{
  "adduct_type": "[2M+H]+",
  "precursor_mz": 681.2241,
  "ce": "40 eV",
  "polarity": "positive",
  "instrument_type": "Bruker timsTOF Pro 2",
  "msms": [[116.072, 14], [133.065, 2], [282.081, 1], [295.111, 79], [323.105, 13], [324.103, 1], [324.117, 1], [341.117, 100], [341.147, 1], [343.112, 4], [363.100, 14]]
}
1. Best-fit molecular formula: C15H20N2O5S
2. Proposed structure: CNS(=O)(=O)c1ccc(CCC(=O)N2CCCC2C(=O)O)cc1
